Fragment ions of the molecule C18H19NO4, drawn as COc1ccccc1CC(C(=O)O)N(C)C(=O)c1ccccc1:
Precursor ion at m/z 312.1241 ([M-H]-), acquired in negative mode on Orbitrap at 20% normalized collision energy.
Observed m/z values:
106.0424[261] <C7H6O->; 121.0658[52] <C8H9O->; 134.0611[999] <C8H8NO->; 146.0611[715] <C9H8NO->; 147.0688[43] <C9H9NO->; 177.0556[274] <C10H9O3->; 268.1333[138] <C17H18NO2->; 312.1225[974] <C18H18NO4->
